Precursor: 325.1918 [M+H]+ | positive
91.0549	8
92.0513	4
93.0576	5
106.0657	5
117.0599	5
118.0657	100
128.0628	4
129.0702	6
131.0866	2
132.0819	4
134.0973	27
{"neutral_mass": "324.1838", "candidate_formulas": "C20H24N2O2 (+2.3 ppm), C10H25FN8OS (-3.3 ppm), C12H28N4O4S (+4.3 ppm), C15H25ClN6 (+4.9 ppm), C13H29N2O5P (+9.6 ppm); 27 CHNOPSFCl formulas within 10 ppm", "formula": "C20H24N2O2", "fragments": "134.0973 C9H12N+, 118.0657 C8H8N+, 91.0549 C7H7+", "smiles": "CC(CCc1ccncc1)NC(=O)C1(O)CCc2ccccc2C1", "instrument": "Bruker timsTOF Pro 2", "collision_energy": "60 eV", "ccs": "175.8"}
